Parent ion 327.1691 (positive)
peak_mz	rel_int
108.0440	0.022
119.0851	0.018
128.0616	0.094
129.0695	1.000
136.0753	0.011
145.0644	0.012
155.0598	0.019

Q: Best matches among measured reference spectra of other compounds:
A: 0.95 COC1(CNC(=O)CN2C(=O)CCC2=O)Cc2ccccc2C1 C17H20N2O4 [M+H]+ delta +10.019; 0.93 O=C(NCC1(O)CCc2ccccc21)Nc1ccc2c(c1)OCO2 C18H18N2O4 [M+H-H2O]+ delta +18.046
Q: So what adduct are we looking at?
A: [M+H]+
Q: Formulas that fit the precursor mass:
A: C15H26F3O2P (-1.3 ppm), C13H27ClN2O5 (+3.0 ppm), C17H24F2N2S (-3.1 ppm), C19H22N2O3 (-3.7 ppm), C10H24FN6O3P (-4.1 ppm); 20 CHNOPSFCl formulas within 5 ppm
Q: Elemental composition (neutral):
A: C19H22N2O3
Q: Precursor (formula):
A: C19H23N2O3+
Q: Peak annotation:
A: 129.0695 C10H9+, 128.0616 C10H8+
Q: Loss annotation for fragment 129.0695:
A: C9H14N2O3
Q: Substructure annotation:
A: alcohol, urea, benzene ring
Q: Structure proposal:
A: CCOc1ccc(NC(=O)NCC2(O)Cc3ccccc3C2)cc1
Q: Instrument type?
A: Orbitrap ID-X
Q: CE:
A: NCE 60
